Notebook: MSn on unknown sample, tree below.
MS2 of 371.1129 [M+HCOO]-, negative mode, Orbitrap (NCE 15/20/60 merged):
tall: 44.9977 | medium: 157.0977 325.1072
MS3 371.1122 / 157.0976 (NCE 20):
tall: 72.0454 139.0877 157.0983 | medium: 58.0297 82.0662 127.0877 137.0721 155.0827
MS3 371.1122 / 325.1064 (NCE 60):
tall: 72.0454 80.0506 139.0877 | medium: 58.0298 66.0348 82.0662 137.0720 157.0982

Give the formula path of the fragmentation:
C15H20ClN4O5-, minus C8H7ClN2O3 gives C7H13N2O2-
C15H20ClN4O5-, minus CH2O2 gives C14H18ClN4O3-
Molecular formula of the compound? C14H19ClN4O3. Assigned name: rac-(3R,4S)-N-[(3-chloropyridin-2-yl)methyl]-3-hydroxy-4-[(methylcarbamoyl)methyl]pyrrolidine-1-carboxamide. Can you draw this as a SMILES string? CNC(=O)CC1CN(C(=O)NCc2ncccc2Cl)CC1O.
